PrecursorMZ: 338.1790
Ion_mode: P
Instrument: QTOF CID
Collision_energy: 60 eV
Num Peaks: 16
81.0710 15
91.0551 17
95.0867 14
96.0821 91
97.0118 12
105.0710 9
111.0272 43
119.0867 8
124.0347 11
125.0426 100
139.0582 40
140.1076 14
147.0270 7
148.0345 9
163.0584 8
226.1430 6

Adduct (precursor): [M+H]+. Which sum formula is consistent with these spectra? C18H27NO3S. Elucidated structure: Cc1cc(CCCC(=O)N2CCCC(CCC(=O)O)C2)c(C)s1.
